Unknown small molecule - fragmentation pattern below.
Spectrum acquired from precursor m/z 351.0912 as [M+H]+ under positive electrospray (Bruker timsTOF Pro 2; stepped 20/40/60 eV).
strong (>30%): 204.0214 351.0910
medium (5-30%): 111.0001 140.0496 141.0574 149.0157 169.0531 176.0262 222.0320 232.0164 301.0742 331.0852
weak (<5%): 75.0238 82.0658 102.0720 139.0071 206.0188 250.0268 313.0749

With [M+H]+ as the ion type, we get M = 351.0912 - 1.0073 = 350.0839.
formula_candidates=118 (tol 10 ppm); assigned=C17H16ClFN2O3; error=+1.6 ppm; rdbe=10
Given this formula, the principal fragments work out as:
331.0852 C17H16ClN2O3+, loss of hydrogen fluoride (FH)
301.0742 C16H14ClN2O2+, loss of CH3FO
232.0164 C12H7ClNO2+, loss of C5H10FNO
204.0214 C11H7ClNO+, loss of C6H10FNO2
176.0262 C10H7ClN+, loss of C7H10FNO3
140.0496 C10H6N+, loss of C7H11ClFNO3
111.0001 C6H4Cl+, loss of C11H13FN2O3
Cleavage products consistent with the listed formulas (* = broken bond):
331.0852 *C1(CO)CCN(C(=O)c2cccc(Oc3ccc(Cl)cc3)n2)C1
301.0742 *C1(*)CCN(C(=O)c2cccc(Oc3ccc(Cl)cc3)n2)C1
232.0164 *C(=O)c1cccc(Oc2ccc(Cl)cc2)n1
204.0214 *c1cccc(Oc2ccc(Cl)cc2)n1
This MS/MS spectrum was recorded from O=C(c1cccc(Oc2ccc(Cl)cc2)n1)N1CCC(F)(CO)C1, which has the formula C17H16ClFN2O3.
